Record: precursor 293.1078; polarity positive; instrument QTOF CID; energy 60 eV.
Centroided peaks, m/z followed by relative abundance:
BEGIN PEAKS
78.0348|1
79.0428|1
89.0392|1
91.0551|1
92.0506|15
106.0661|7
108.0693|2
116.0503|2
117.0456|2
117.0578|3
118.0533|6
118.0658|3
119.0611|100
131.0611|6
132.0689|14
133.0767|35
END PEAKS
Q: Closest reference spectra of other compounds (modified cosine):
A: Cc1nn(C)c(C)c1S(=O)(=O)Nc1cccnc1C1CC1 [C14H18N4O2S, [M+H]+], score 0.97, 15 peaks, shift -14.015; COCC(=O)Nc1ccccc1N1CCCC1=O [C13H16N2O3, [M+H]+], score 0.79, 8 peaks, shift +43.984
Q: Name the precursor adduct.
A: [M+H]+
Q: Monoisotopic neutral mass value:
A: 292.0994
Q: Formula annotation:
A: C13H16N4O2S
Q: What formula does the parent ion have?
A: C13H17N4O2S+
Q: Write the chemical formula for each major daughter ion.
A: 133.0767 C8H9N2+; 119.0611 C7H7N2+; 92.0506 C6H6N+
Q: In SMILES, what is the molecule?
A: C1CC1c1ncccc1NS(=O)(=O)c1cnn(CC)c1
